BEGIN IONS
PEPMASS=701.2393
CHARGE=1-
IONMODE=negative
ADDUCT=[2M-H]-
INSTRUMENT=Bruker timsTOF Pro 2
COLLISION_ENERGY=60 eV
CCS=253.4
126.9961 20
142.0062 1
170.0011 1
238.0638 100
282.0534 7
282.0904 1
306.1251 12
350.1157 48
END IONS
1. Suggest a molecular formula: C18H22ClNO4
2. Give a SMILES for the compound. O=C(O)C1CCCN(C(=O)c2cc(Cl)ccc2OC2CCCC2)C1
